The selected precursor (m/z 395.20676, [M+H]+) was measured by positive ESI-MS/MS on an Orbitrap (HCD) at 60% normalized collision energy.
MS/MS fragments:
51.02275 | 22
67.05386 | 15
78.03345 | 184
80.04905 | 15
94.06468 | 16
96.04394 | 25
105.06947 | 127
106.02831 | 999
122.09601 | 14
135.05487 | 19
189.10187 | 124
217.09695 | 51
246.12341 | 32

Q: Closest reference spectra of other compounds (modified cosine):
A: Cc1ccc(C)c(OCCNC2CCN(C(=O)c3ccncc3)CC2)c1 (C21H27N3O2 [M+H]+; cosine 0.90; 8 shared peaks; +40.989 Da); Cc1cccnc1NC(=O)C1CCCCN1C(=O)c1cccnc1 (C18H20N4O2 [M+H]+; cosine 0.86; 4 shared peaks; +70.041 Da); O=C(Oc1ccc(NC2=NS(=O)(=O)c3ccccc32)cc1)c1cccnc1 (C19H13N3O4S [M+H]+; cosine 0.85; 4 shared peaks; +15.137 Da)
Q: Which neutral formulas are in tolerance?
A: C17H35ClN4S2 (+0.8 ppm), C20H28F2N4S (-2.0 ppm), C22H26N4O3 (-2.6 ppm), C16H30F4O6 (+4.1 ppm), C18H22N10O (+4.3 ppm); 40 CHNOPSFCl formulas within 5 ppm
Q: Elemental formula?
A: C22H26N4O3
Q: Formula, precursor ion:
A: C22H27N4O3+
Q: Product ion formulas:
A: 217.09695 C12H13N2O2+, 189.10187 C11H13N2O+, 106.02831 C6H4NO+, 105.06947 C8H9+, 78.03345 C5H4N+
Q: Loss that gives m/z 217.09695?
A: C10H14N2O
Q: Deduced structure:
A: O=C(CNC(=O)C1CCCN(C(=O)c2ccncc2)C1)NCCc1ccccc1
